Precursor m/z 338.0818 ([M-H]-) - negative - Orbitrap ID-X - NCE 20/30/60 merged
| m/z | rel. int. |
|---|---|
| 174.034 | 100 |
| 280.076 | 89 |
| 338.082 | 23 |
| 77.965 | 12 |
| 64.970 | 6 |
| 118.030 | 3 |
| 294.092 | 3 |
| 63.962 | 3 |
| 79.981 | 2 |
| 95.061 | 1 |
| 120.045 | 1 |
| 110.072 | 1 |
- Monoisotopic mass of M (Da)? 339.0889
- PRECURSOR_FORMULA: C14H16N3O5S-
- MS2 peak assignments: 280.076 C12H14N3O3S-, 174.034 C5H8N3O2S-, 77.965 NO2S-
- State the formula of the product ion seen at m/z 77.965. NO2S-
- What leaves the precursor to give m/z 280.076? C2H2O2
- What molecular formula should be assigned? C14H17N3O5S
- Anyone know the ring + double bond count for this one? 8
- Annotated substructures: carboxylic acid, sulfonamide, benzene ring, pyrazole
- Elucidated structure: Cc1cnn(C)c1S(=O)(=O)NCc1cccc(OCC(=O)O)c1
